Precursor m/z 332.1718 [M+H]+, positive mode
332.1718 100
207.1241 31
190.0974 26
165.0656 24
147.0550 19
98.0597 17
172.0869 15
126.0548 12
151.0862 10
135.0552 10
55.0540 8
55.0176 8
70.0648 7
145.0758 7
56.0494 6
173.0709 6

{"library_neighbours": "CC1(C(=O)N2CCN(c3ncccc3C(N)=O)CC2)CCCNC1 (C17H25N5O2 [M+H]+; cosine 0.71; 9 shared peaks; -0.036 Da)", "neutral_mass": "331.1644", "candidate_formulas": "C16H21N5O3 (+0.3 ppm), C13H25ClF3N3O (+2.1 ppm), C11H24F3N5OS (-2.5 ppm); 19 CHNOPSFCl formulas within 5 ppm", "formula": "C16H21N5O3", "fragments": "207.1241 C10H15N4O+; 190.0974 C10H12N3O+; 172.0869 C10H10N3+; 165.0656 C8H9N2O2+; 151.0862 C8H11N2O+; 147.0550 C8H7N2O+; 126.0548 C6H8NO2+; 98.0597 C5H8NO+", "smiles": "c1(N2CCN(C(=O)C3CCNC(=O)C3)CC2)ncccc1C(N)=O", "instrument": "Orbitrap ID-X, MSn scans merged into one pseudo-MS2", "collision_energy": "NCE 15/20/40/60 merged"}
